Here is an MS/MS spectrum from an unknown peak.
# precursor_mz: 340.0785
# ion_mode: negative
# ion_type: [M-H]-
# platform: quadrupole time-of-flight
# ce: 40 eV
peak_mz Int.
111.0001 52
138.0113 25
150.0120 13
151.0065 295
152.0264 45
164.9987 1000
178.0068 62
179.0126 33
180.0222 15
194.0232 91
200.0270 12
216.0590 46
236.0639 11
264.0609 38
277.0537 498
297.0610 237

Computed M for [M-H]-: 340.0785 + 1.0073 = 341.0858
formula_candidates=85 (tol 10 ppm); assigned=C14H14ClF2N5O; error=+0.8 ppm; rdbe=9
Fragments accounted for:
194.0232 C7H5ClN5-, loss of C7H8F2O
179.0126 C7H4ClN4-, loss of C7H9F2NO
178.0068 C9H5ClNO-, loss of C5H8F2N4
Matched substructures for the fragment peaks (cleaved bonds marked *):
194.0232 *Nc1ccc(Cl)cc1-c1nnn[nH]1
179.0126 *c1ccc(Cl)cc1-c1nnn[nH]1
Structure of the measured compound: N-[4-chloro-2-(1H-1,2,3,4-tetrazol-5-yl)phenyl]-2-(3,3-difluorocyclopentyl)acetamide, C14H14ClF2N5O, c1c(Cl)ccc(NC(=O)CC2CCC(F)(F)C2)c1-c1nnn[nH]1.
